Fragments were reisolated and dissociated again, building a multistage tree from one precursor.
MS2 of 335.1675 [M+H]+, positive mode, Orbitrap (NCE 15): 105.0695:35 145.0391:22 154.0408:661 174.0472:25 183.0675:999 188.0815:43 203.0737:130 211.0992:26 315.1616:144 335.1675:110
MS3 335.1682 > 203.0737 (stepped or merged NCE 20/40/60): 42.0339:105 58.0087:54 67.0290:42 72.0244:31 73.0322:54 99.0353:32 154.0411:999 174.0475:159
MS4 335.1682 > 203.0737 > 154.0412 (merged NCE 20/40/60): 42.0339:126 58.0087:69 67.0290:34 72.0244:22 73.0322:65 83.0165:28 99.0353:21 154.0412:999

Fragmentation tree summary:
C17H21F2N4O+ -(C10H12)-> C7H9F2N4O+ -(CH4FN)-> C6H5FN3O+
Formula: C17H20F2N4O. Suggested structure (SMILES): Cn1ncc(NC(=O)N2CC(C)(C)C2c2ccccc2)c1C(F)F.
